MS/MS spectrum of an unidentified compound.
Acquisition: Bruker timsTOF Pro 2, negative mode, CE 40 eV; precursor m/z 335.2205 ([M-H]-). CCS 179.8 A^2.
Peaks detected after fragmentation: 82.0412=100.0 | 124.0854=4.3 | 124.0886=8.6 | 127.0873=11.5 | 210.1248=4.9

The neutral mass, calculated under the [M-H]- assumption, is 335.2205 + 1.0073 = 336.2278 Da.
Note: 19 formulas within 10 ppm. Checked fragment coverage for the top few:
C16H28N6O2 +1.2 ppm, 100%
C13H29FN6O3 -2.2 ppm, 96%
C16H36N2OS2 +2.6 ppm, 97%
C11H29ClN10 +3.7 ppm, 97%
C14H27F3N6 +8.5 ppm, 97%
Looks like C16H28N6O2 is the answer: fragments fit, +1.2 ppm, RDBE 6.
Identify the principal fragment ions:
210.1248 C10H16N3O2-, loss of C6H11N3
127.0873 C6H11N2O-, loss of C10H16N4O
124.0886 C6H10N3-, loss of C10H17N3O2
82.0412 C3H4N3-, loss of C13H23N3O2
Cleavage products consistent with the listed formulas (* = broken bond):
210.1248 *C(=O)NCCCN1CCC(C(N)=O)CC1
127.0873 *N1CCC(C(N)=O)CC1
124.0886 *Nc1ccnn1C(C)C
82.0412 *Nc1ccnn1*
Assigned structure CC(C)n1nccc1NC(=O)NCCCN1CCC(C(N)=O)CC1; molecular formula C16H28N6O2.
